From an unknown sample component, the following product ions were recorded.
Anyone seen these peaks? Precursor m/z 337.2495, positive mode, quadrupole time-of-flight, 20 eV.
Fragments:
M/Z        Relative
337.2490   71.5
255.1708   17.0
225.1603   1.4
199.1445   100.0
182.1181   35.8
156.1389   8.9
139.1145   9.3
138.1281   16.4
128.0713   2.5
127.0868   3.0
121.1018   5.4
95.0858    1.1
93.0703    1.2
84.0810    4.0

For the [M+H]+ case the neutral comes to 337.2495 - 1.0073 = 336.2422 Da.
The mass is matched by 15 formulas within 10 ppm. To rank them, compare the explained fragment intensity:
C19H32N2O3 +2.8 ppm, 95%
C12H32N8OS +0.7 ppm, 91%
C13H33N6O2P +5.8 ppm, 74%
C12H29FN8O2 +7.4 ppm, 74%
Only C19H32N2O3 explains m/z 128.0713, assigning it to C6H10NO2+; C12H32N8OS does not.
Scoring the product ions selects C19H32N2O3 (mass error +2.8 ppm, RDBE 5).
Annotated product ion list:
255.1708 C13H23N2O3+, loss of C6H10
199.1445 C10H19N2O2+, loss of C9H14O
182.1181 C10H16NO2+, loss of C9H17NO
156.1389 C9H18NO+, loss of C10H15NO2
138.1281 C9H16N+, loss of C10H17NO3
121.1018 C9H13+, loss of C10H20N2O3
84.0810 C5H10N+, loss of C14H23NO3; tetrahydropyridinium (piperidine type)
Annotated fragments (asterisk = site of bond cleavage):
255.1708 *OCCC(*)NC(=O)N1CCC(OC2CCC2)CC1
199.1445 *NC(=O)N1CCC(OC2CCC2)CC1
84.0810 *C1CCN(*)CC1
Structure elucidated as O=C(NC1CCOC2(CCCC2)C1)N1CCC(OC2CCC2)CC1; its formula is C19H32N2O3.
